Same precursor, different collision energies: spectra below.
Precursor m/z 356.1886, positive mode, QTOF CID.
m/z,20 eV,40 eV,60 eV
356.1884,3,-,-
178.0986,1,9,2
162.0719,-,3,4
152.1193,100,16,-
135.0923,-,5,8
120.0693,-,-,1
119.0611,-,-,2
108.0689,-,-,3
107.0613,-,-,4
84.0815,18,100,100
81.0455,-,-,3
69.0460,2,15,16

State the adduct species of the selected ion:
[M+H]+
Elemental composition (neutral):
C19H22FN5O
What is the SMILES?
C1CCC(c2ncc[nH]2)N(C(=O)NCCc2c[nH]c3cc(F)ccc23)C1
Which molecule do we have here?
N-[2-(6-fluoro-1H-indol-3-yl)ethyl]-2-(1H-imidazol-2-yl)piperidine-1-carboxamide
